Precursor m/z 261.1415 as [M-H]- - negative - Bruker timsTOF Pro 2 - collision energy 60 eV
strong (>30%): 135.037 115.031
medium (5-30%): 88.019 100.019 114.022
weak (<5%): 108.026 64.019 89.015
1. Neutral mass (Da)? 262.1481
2. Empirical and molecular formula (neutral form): C15H19FN2O
3. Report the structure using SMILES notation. CC(C)C(O)C1(CNc2ccc(C#N)cc2F)CC1
